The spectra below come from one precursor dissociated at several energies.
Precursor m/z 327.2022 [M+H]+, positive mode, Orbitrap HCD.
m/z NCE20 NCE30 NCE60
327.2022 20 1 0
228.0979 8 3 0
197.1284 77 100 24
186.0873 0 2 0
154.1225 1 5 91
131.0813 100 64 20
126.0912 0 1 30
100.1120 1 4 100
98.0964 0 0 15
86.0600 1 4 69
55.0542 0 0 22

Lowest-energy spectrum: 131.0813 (C5H11N2O2+) on top. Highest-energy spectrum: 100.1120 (C6H14N+) on top.
1. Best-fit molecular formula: C15H26N4O4
2. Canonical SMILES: NC(=O)C1CN(C(=O)NCCC(=O)N2CCCCCC2)CCO1
